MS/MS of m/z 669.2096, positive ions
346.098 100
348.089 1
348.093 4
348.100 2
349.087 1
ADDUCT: [2M+Na]+
FORMULA: C18H17N3OS
FRAGMENTS: 346.098 C18H17N3NaOS+
INSTRUMENT: Bruker timsTOF Pro 2
COLLISION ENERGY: 20 eV
CCS: 243.0
